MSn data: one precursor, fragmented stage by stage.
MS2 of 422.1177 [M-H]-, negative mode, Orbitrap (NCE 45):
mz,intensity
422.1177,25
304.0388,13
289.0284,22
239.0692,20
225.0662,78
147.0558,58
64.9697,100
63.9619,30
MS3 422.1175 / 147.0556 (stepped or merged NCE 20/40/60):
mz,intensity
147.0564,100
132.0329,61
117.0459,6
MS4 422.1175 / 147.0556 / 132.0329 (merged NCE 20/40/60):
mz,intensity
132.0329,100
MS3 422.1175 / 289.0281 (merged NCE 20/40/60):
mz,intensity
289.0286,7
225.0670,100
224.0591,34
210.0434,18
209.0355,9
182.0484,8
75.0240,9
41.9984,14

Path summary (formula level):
C22H20N3O4S-, minus C9H11N gives C13H9N2O4S-
Candidate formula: C22H21N3O4S. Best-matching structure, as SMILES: Cc1ccc(CNS(=O)(=O)c2ccc3c(c2)C(=O)N(C)c2ncccc2O3)cc1C. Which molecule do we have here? N-(3,4-dimethylbenzyl)-11-methyl-10-oxo-10,11-dihydropyrido[3,2-b][1,4]benzoxazepine-8-sulfonamide.
